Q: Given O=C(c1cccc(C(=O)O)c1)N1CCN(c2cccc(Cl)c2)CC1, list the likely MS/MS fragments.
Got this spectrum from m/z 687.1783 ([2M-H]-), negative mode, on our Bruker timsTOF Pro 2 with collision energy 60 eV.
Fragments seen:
strong (>30%): 152.027 299.096
medium (5-30%): 146.061
weak (<5%): 230.038
Collision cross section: 266.4
